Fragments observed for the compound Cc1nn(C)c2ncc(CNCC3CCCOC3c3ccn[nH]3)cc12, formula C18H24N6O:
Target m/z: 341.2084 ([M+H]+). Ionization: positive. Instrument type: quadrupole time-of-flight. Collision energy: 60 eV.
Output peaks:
77.039 = 0.03 C6H5+
79.054 = 0.03 C6H7+
92.050 = 0.05 C6H6N+
104.050 = 0.02 C7H6N+
105.045 = 0.02 C6H5N2+
106.066 = 0.04 C7H8N+
116.050 = 0.02 C8H6N+
118.053 = 0.07 C7H6N2+
119.060 = 0.04 C7H7N2+
131.061 = 0.06 C8H7N2+
132.068 = 0.09 C8H8N2+
133.076 = 0.05 C8H9N2+
144.057 = 0.04 C8H6N3+
145.064 = 0.08
159.080 = 0.11
160.088 = 1.00 C9H10N3+
